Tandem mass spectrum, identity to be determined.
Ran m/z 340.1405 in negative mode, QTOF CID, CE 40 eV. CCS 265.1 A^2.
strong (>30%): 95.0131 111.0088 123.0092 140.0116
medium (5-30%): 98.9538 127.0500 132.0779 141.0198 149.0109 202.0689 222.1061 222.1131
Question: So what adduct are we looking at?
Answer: [M+HCOO]-
Question: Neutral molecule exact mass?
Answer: 295.1420
Question: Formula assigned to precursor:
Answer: C16H22NO7-
Question: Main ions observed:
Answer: 141.0198 C6H5O4-; 140.0116 C6H4O4-; 123.0092 C6H3O3-; 111.0088 C5H3O3-; 95.0131 C5H3O2-
Question: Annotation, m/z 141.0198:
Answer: C6H5O4-
Question: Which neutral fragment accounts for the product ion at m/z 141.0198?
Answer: C10H17NO3
Question: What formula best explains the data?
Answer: C15H21NO5
Question: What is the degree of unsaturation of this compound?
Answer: 6
Question: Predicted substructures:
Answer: amide, alcohol
Question: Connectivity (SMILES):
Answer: CC1CCC(NC(=O)COc2coc(CO)cc2=O)CC1
